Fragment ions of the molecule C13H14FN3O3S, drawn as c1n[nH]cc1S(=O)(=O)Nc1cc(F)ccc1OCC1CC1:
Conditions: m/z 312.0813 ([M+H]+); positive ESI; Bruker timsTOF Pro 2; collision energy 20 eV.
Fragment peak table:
strong: 127.0431,140.0508,181.0898
medium: 126.0353,138.0352,139.0422,153.0591,180.0821,187.0534,258.0348,312.0826
weak: 122.0846,123.0910
CCS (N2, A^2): 252.9
